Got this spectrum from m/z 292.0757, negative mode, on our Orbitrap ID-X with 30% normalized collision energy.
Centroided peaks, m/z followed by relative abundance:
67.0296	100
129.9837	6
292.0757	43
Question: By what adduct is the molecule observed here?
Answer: [M-H]-
Question: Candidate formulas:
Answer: C11H17FNO5P (+0.5 ppm), C10H19ClF3NOS (+0.6 ppm), C16H11F4N (+0.7 ppm), C13H15N3O3S (-1.5 ppm), C14H8FN7 (+1.6 ppm); 24 CHNOPSFCl formulas within 5 ppm
Question: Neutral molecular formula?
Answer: C13H15N3O3S
Question: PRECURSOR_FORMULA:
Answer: C13H14N3O3S-
Question: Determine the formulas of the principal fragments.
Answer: 129.9837 C3H2N2O2S-; 67.0296 C3H3N2-
Question: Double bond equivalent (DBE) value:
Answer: 8
Question: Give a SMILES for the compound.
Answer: COc1cccc2c1CCC2NS(=O)(=O)c1cn[nH]c1
